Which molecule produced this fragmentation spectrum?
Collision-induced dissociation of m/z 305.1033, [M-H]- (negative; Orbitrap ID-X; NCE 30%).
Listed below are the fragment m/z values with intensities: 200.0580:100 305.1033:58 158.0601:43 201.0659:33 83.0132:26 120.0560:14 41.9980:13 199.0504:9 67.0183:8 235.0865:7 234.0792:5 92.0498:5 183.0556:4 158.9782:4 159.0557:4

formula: C17H14N4O2
rdbe: 13
groups: amide; benzene ring; pyridine
smiles: Cc1onc(-c2ccccc2)c1C(=O)NN=Cc1ccncc1
name: 5-methyl-3-phenyl-N'-(4-pyridinylmethylene)-4-isoxazolecarbohydrazide
